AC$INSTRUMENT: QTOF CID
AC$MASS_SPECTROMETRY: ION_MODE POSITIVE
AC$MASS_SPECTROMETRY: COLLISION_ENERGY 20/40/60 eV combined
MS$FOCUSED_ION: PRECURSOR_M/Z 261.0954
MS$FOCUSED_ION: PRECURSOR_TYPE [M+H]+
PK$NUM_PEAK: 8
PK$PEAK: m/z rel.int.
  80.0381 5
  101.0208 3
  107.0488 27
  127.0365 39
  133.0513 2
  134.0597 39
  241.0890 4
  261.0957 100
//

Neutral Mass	260.0874
Precursor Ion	C13H11F2N4+
Fragments	241.0890 C13H10FN4+; 134.0597 C6H6N4+; 127.0365 C7H5F2+
Neutral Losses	FH (hydrogen fluoride) to 241.0890
Formula	C13H10F2N4
Rdbe	10
Groups	aniline nitrogen, benzene ring, pyridine, pyrazole, aryl fluoride
Smiles	c1c(NCc2c(F)cccc2F)cnc2[nH]ncc12
